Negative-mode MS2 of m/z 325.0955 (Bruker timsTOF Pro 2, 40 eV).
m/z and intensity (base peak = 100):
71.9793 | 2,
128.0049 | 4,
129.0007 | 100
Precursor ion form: [M-H]-. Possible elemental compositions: C11H17F3N4O2S (+1.1 ppm), C12H22O8S (-2.3 ppm), C8H15F5N4O4 (+4.4 ppm); 63 CHNOPSFCl formulas within 10 ppm. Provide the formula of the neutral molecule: C11H17F3N4O2S. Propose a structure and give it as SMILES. CC(C)CN(CC(F)(F)F)C(=O)CSc1n[nH]c(=O)n1C.
